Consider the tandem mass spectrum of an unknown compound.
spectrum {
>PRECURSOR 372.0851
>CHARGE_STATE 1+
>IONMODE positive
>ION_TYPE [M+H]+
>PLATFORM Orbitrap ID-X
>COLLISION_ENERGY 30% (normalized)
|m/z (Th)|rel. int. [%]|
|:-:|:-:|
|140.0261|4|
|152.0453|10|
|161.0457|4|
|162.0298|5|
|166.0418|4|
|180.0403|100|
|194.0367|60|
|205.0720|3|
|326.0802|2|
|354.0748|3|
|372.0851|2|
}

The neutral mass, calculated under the [M+H]+ assumption, is 372.0851 - 1.0073 = 371.0778 Da.
Of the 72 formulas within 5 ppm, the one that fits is C17H14ClN5O3 (-1.9 ppm, RDBE 13).
Interpreting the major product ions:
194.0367 C10H9ClNO+, loss of C7H6N4O2
166.0418 C9H9ClN+, loss of C8H6N4O3
162.0298 C7H4N3O2+, loss of C10H11ClN2O
161.0457 C7H5N4O+, loss of C10H10ClNO2
140.0261 C7H7ClN+, loss of C10H8N4O3
Fragmentation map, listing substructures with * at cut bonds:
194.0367 *C1CCN(c2cccc(Cl)c2)C1=O
162.0298 *C(=O)c1ccc2[nH]c(=O)[nH]c2n1
140.0261 *CN(*)c1cccc(Cl)c1
It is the C17H14ClN5O3 compound drawn as c1(C(=O)NC2CCN(c3cccc(Cl)c3)C2=O)ccc2[nH]c(=O)[nH]c2n1.
